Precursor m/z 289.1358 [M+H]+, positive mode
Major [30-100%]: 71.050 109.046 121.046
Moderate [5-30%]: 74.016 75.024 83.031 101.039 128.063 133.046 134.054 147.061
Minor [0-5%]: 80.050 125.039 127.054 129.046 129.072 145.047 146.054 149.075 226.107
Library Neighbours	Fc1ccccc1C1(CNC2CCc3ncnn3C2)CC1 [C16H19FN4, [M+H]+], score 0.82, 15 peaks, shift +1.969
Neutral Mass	288.1274
Candidate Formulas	C13H18F2N2O3 (-0.1 ppm), C16H17FN2O2 (+3.9 ppm), C10H19F3N2O4 (-4.1 ppm); 27 CHNOPSFCl formulas within 10 ppm
Formula	C16H17FN2O2
Fragments	134.054 C9H7F+, 133.046 C9H6F+, 121.046 C8H6F+, 109.046 C7H6F+, 71.050 C4H7O+
Smiles	Fc1cccc(C2(c3nc(C4CCCO4)no3)CCC2)c1
Name	5-[1-(3-fluorophenyl)cyclobutyl]-3-(oxolan-2-yl)-1,2,4-oxadiazole
Instrument	Bruker timsTOF Pro 2
Collision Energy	60 eV
Ccs	164.2
